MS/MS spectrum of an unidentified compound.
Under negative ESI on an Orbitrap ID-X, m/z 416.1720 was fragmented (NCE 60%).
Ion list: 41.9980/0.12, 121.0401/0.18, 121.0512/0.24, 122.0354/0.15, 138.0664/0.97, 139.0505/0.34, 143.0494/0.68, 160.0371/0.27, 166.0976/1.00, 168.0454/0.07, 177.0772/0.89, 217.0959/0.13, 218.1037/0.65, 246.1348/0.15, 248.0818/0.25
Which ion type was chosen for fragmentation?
[M-H]-
Neutral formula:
C23H23N5O3
Substructure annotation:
amide, benzene ring, pyrazole, pyrimidine
Predicted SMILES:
CCOc1ccc2ccccc2c1C(=O)Nc1cc(C)nn1-c1nc(=O)cc(CC)[nH]1
